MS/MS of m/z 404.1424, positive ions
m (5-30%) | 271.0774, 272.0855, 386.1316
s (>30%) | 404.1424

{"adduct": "[M+H]+", "candidate_formulas": "C23H21N3O2S (-0.8 ppm), C12H26N3O10P (-1.1 ppm), C18H22ClN7S (+1.3 ppm); 73 CHNOPSFCl formulas within 5 ppm", "formula": "C23H21N3O2S", "groups": "amide, methoxy, benzene ring, pyridine, thiazole", "smiles": "COc1ccc2nc(N(Cc3ccncc3)C(=O)CCc3ccccc3)sc2c1", "instrument": "Orbitrap ID-X", "collision_energy": "NCE 20"}
